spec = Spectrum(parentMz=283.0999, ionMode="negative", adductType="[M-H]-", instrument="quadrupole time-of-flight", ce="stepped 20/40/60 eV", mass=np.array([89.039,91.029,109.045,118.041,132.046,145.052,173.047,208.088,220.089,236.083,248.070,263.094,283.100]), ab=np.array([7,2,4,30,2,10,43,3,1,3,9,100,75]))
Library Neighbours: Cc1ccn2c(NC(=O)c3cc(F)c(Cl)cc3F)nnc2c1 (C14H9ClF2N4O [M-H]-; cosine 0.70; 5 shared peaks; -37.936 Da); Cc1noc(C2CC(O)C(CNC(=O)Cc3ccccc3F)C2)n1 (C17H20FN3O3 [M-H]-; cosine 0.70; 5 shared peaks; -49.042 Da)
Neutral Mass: 284.1073
Candidate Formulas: C11H18F2O6 (+0.1 ppm), C15H13FN4O (-0.6 ppm), C12H22F2OS2 (-2.9 ppm), C14H18ClFN2O (-7.0 ppm); 31 CHNOPSFCl formulas within 10 ppm
Formula: C15H13FN4O
Groups: amide; benzene ring; pyridine; imidazole; aryl fluoride
Smiles: Cc1cccc(C(=O)NCc2nc3cccnc3[nH]2)c1F
